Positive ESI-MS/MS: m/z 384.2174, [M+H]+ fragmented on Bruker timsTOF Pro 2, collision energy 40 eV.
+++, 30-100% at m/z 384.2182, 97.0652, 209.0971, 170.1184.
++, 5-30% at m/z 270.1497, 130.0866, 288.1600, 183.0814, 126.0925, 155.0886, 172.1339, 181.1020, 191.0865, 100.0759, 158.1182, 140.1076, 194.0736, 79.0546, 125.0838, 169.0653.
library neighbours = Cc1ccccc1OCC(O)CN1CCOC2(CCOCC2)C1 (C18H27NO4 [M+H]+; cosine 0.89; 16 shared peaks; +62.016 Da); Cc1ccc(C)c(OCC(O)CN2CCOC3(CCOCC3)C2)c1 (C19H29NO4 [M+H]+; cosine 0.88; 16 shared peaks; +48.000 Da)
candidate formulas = C23H29NO4 (+1.2 ppm), C16H26FN7O3 (+5.2 ppm), C13H28ClF2N9 (-6.0 ppm), C16H34NO7P (+7.4 ppm), C16H29ClF3N5 (+9.8 ppm); 47 CHNOPSFCl formulas within 10 ppm
formula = C23H29NO4
fragments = 270.1497 C17H20NO2+, 209.0971 C15H13O+, 170.1184 C9H16NO2+, 130.0866 C6H12NO2+, 97.0652 C6H9O+
smiles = OC(COc1ccc(-c2ccccc2)cc1)CN1CCOC2(CCOCC2)C1
